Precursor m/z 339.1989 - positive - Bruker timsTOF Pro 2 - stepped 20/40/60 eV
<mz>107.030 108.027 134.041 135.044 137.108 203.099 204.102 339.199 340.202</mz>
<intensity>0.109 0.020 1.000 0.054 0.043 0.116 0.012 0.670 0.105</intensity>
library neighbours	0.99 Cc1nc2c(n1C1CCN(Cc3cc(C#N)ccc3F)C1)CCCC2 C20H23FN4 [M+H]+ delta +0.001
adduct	[M+H]+
neutral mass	338.1907
formula	C20H23FN4
fragments	203.099 C12H12FN2+; 137.108 C8H13N2+; 134.041 C8H5FN+; 107.030 C7H4F+
groups	tertiary amine; nitrile; benzene ring; pyrrolidine; imidazole; aryl fluoride
smiles	Cc1nc2c(n1C1CCN(Cc3ccc(F)c(C#N)c3)C1)CCCC2
